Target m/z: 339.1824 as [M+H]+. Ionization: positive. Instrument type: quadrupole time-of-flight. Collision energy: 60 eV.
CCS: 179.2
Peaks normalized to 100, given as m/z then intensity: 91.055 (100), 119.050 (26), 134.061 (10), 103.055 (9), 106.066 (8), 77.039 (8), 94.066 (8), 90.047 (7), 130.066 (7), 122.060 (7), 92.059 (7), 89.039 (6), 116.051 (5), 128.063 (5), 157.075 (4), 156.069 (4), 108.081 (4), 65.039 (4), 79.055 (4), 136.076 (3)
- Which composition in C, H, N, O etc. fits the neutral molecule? C19H22N4O2
- Report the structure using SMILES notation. O=C(NC1CCC(=O)NC1C1CC1)c1cccc(Cn2ccnc2)c1
